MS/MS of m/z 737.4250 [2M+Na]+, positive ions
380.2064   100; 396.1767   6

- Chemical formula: C19H27N5O2
- Instrument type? Bruker timsTOF Pro 2
- CE: 20 eV
- CCS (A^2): 259.8
